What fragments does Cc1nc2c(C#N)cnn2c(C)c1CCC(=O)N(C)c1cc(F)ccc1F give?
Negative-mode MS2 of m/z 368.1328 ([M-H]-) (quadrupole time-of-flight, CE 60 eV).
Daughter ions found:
strong (>30%): 90.010 142.048 [C7H6F2N-] 171.068 [C9H7N4-] 183.066 [C10H7N4-] 223.062 [C12H7N4O-]
medium (5-30%): 65.016 81.046 95.030 [C6H4F-] 102.035 [C7H4N-] 107.037 113.019 [C6H3F2-] 131.035 144.045 [C9H6NO-] 198.068 [C11H8N3O-] 209.048 [C11H5N4O-] 225.080
weak (<5%): 92.027 113.025 197.059 [C11H7N3O-] 209.052
